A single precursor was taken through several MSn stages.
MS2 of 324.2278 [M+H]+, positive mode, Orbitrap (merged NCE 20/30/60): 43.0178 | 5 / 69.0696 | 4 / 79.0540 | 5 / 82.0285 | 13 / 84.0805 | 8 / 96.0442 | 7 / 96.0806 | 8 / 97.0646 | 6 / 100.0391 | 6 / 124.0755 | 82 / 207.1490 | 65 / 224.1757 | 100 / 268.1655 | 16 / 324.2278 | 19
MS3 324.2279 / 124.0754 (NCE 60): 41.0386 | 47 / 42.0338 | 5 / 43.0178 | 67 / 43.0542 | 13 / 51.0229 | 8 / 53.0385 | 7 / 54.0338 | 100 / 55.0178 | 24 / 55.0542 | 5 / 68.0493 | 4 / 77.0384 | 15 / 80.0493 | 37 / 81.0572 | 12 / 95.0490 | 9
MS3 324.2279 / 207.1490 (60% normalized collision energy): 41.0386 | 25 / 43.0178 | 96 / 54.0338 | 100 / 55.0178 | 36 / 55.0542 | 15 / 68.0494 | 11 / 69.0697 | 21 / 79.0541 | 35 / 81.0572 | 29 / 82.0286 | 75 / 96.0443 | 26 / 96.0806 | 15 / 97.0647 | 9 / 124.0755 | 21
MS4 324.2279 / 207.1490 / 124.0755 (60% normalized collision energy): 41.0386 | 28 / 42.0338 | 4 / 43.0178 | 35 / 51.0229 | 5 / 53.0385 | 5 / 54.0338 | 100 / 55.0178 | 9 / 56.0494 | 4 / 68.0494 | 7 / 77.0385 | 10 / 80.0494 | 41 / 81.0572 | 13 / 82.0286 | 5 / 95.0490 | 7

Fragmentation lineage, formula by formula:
C17H30N3O3+, minus C10H20N2O2 gives C7H10NO+
C17H30N3O3+, minus C5H11NO2 gives C12H19N2O+, minus C5H9N gives C7H10NO+
Assigned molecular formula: C17H29N3O3
SMILES: CC(C)c1ocnc1CN1CCC(NC(=O)OC(C)(C)C)CC1
